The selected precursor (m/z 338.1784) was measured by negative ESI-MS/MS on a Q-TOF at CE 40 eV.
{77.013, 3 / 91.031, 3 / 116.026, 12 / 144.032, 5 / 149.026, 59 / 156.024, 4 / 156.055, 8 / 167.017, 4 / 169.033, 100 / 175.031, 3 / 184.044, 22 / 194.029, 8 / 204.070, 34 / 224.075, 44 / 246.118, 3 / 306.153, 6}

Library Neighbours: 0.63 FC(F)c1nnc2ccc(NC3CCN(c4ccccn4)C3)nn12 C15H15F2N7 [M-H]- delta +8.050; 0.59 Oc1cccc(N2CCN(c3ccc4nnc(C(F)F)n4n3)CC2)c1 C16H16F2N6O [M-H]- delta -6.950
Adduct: [M-H]-
Candidate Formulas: C16H31F2NS2 (-2.7 ppm), C16H23F2N5O (-4.1 ppm), C11H29N7OS2 (-5.4 ppm), C19H27F2NS (+7.2 ppm); 29 CHNOPSFCl formulas within 10 ppm
Formula: C16H23F2N5O
Fragments: 306.153 C15H18F2N5-, 224.075 C9H8F2N5-, 194.029 C7H2F2N5-, 184.044 C6H4F2N5-, 169.033 C6H3F2N4-, 167.017 C6HF2N4-, 149.026 C6H2FN4-, 144.032 C6H2N5-
Smiles: CCC1(CC)C(Nc2ccc3nnc(C(F)F)n3n2)C(C)C1OC
